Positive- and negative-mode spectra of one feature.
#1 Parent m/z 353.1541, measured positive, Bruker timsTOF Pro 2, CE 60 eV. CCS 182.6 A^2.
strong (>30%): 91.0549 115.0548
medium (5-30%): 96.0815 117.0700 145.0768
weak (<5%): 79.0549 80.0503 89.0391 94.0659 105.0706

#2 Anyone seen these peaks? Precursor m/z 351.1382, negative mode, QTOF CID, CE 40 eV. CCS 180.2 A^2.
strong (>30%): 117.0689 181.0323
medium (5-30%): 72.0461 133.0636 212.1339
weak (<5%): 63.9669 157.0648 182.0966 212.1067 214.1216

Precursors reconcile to 352.1468 from 353.1541 as [M+H]+, 352.1455 from 351.1382 as [M-H]-.
formula: C17H24N2O4S
fragments: from the [M+H]+ precursor, 117.0700 C9H9+; 115.0548 C9H7+; 96.0815 C6H10N+; 91.0549 C7H7+; 89.0391 C7H5+
smiles: C1CCN(S(=O)(=O)c2ccc(C3CC3)cc2)CC1(O)CC(=O)NC
name: 2-[1-(4-cyclopropylbenzenesulfonyl)-3-hydroxypiperidin-3-yl]-N-methylacetamide
